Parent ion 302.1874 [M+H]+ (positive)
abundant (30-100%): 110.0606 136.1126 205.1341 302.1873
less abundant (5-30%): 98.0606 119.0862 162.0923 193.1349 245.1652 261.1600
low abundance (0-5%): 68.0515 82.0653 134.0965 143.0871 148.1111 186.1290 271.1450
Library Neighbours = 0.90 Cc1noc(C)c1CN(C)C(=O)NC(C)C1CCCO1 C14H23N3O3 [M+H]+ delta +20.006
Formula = C17H23N3O2
Fragments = 205.1341 C12H17N2O+, 193.1349 C11H17N2O+, 136.1126 C9H14N+, 119.0862 C9H11+, 110.0606 C6H8NO+
Smiles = Cc1cccc(CCNC(=O)N(C)Cc2c(C)noc2C)c1
Instrument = Bruker timsTOF Pro 2
Collision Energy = 20 eV
